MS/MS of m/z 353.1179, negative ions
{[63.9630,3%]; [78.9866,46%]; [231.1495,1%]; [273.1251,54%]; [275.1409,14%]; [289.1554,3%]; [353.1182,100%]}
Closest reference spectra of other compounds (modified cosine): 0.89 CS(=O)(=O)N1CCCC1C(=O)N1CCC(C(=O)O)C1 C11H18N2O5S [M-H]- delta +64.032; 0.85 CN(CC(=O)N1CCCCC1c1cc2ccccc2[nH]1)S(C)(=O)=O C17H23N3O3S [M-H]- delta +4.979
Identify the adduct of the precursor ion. [M-H]-
Suggest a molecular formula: C16H22N2O5S
Write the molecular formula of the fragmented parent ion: C16H21N2O5S-
Assign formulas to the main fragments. 275.1409 C15H19N2O3-, 273.1251 C15H17N2O3-, 78.9866 CH3O2S-
Q: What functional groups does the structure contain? carboxylic acid, amide, sulfonamide, benzene ring, piperidine
Proper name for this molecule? 3-{2-[(1-methanesulfonylpiperidin-2-yl)formamido]ethyl}benzoic acid
Give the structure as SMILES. C(Cc1cccc(C(=O)O)c1)NC(=O)C1CCCCN1S(C)(=O)=O
Instrument: Bruker timsTOF Pro 2
Energy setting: 20 eV
Collision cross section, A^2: 178.2
